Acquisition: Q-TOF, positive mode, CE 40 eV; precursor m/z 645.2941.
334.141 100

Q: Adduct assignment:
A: [2M+Na]+
Q: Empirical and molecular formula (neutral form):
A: C19H21NO3
Q: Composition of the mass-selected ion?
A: C38H42N2NaO6+
